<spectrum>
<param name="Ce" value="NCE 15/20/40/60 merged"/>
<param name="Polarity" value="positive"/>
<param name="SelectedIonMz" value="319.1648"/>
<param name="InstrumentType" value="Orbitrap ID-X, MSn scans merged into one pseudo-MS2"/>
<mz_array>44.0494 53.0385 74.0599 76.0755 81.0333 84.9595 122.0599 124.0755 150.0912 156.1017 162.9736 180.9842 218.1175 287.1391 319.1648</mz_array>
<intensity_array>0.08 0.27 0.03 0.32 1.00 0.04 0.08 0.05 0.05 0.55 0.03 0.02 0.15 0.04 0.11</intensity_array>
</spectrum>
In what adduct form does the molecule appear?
[M+H]+
Computed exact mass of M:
318.1580
Which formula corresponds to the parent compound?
C17H22N2O4
What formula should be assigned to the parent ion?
C17H23N2O4+
Q: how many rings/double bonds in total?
8
Functional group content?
methoxy; urea; benzene ring; furan
Structure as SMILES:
CCOc1ccc(NC(=O)N(CCOC)Cc2ccoc2)cc1
